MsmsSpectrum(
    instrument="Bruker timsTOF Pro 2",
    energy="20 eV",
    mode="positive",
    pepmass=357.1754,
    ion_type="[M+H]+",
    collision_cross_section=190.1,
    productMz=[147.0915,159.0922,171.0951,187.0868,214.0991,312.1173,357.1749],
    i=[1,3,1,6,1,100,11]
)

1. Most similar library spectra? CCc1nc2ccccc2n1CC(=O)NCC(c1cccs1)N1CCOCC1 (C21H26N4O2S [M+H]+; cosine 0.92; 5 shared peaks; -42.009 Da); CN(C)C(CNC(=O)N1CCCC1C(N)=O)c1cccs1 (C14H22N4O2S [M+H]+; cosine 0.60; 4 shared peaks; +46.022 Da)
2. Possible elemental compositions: C19H24N4OS (+2.9 ppm), C14H24F4N4S (+6.6 ppm), C18H23F3N2O2 (-8.5 ppm); 60 CHNOPSFCl formulas within 10 ppm
3. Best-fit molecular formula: C19H24N4OS
4. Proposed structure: CCc1nc2ccccc2n1CC(=O)NCC(c1cccs1)N(C)C
